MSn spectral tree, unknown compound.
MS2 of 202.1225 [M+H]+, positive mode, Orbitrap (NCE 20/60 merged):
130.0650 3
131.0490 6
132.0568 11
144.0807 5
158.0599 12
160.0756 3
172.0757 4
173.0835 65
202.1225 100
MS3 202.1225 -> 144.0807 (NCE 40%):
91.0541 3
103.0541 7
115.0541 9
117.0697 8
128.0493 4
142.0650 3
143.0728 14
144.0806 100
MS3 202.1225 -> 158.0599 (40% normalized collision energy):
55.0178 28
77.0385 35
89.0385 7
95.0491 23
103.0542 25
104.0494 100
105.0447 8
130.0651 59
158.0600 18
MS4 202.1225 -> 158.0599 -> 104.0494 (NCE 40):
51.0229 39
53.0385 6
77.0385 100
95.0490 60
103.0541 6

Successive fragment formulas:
C13H16NO+ -(C3H6O)-> C10H10N+
C13H16NO+ -(C3H8)-> C10H8NO+ -(C3H2O)-> C7H6N+
{"formula": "C13H15NO", "smiles": "CCCc1cc(=O)c2ccccc2n1C", "name": "Leptomerine"}
